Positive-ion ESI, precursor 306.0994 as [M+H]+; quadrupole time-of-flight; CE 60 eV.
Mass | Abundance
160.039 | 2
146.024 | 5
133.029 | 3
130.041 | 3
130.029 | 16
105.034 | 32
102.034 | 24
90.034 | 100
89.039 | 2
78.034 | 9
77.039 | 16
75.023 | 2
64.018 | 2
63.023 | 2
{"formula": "C16H11N5O2", "smiles": "o1c(C)nnc1-c1ccccc1-c1nc(-c2ccccn2)no1", "name": "2-{5-[2-(5-methyl-1,3,4-oxadiazol-2-yl)phenyl]-1,2,4-oxadiazol-3-yl}pyridine"}
